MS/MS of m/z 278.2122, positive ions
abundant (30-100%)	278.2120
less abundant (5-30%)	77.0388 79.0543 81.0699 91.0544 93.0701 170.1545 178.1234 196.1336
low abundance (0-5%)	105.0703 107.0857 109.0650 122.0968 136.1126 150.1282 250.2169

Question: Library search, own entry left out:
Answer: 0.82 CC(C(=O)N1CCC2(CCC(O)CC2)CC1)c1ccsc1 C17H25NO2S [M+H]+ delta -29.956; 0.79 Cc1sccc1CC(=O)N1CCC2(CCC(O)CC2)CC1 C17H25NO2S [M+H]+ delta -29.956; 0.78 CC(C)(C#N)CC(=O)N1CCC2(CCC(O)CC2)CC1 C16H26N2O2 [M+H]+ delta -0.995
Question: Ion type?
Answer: [M+H]+
Question: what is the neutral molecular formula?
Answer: C17H27NO2
Question: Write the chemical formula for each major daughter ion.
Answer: 196.1336 C11H18NO2+, 178.1234 C11H16NO+, 170.1545 C10H20NO+, 93.0701 C7H9+, 91.0544 C7H7+, 81.0699 C6H9+, 79.0543 C6H7+, 77.0388 C6H5+
Question: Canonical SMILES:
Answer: O=C(C1CC1C1CC1)N1CCC2(CCC(O)CC2)CC1
Question: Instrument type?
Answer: Bruker timsTOF Pro 2
Question: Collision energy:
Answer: 20/40/60 eV combined
Question: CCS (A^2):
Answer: 172.6
